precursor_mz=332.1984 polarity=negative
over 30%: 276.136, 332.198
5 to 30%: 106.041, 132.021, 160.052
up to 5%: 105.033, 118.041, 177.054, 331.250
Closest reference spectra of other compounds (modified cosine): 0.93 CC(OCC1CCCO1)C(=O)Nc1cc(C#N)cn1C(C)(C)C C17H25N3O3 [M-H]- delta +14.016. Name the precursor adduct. [M-H]-. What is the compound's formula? C18H27N3O3. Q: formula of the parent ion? C18H26N3O3-. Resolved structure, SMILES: CC(OCC1CCCCO1)C(=O)Nc1cc(C#N)cn1C(C)(C)C. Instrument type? Bruker timsTOF Pro 2. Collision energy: stepped 20/40/60 eV. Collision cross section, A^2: 187.8.
